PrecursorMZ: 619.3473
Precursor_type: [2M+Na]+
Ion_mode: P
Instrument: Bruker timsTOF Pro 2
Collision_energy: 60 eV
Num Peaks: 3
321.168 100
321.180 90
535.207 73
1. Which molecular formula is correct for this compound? C17H22N4O
2. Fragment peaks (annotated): 321.168 C17H22N4NaO+
